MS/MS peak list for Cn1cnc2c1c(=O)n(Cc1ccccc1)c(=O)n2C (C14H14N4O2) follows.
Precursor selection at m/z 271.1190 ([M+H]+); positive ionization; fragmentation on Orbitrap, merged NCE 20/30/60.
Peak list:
271.1187 999
91.0537 737
138.0656 383
215.0473 209
193.0715 129
110.0708 95
109.0044 59
117.0694 56
42.0336 46
